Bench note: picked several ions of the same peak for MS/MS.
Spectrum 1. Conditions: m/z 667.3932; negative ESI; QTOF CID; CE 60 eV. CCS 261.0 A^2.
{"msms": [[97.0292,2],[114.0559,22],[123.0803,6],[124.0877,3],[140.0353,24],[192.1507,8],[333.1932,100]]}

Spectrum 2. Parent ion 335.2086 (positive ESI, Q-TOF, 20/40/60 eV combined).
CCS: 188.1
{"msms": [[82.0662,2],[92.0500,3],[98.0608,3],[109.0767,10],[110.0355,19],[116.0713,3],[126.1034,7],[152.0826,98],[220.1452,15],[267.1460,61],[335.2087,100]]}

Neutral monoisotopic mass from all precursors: 334.2002 from 667.3932 as [2M-H]-, 334.2013 from 335.2086 as [M+H]+.
From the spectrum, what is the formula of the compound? C17H26N4O3
Assigned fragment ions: from the [2M-H]- precursor, 333.1932 C17H25N4O3-; 192.1507 C11H18N3-; 140.0353 C6H6NO3-; 124.0877 C6H10N3-; 114.0559 C5H8NO2-
Proposed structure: CCCc1c(NC(=O)NC2CC(C(=O)O)C2)cnn1C1CCCC1
Which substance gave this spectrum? (1r,3r)-3-{[(1-cyclopentyl-5-propyl-1H-pyrazol-4-yl)carbamoyl]amino}cyclobutane-1-carboxylic acid
